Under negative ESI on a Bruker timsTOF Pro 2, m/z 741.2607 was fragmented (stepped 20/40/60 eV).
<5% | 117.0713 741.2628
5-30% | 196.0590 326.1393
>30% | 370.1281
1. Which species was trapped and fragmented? [2M-H]-
2. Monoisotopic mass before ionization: 371.1344
3. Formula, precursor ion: C36H39F6N2O8-
4. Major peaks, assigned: 196.0590 C7H9F3NO2-
5. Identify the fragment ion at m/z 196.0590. C7H9F3NO2-
6. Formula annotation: C18H20F3NO4
7. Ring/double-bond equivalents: 8
8. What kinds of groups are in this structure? carboxylic acid; amide; benzene ring; pyrrolidine; trifluoromethyl
9. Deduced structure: O=C(O)C1CN(C(=O)C2(C(F)(F)F)CCOCC2)CC1c1ccccc1
